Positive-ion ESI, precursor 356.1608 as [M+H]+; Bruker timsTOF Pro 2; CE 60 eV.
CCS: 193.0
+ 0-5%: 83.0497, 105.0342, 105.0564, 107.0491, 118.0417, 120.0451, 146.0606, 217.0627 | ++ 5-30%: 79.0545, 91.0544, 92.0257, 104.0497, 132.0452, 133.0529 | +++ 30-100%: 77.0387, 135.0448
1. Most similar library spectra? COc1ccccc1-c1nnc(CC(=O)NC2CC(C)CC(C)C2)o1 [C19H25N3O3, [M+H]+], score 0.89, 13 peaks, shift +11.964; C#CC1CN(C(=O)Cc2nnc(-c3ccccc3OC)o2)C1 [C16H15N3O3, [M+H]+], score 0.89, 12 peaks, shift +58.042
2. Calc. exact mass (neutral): 355.1532
3. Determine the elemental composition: C19H21N3O4
4. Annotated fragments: 135.0448 C8H7O2+; 91.0544 C7H7+; 77.0387 C6H5+
5. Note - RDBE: 11
6. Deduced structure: C#CC(NC(=O)Cc1nnc(-c2ccccc2OC)o1)C1CCOCC1
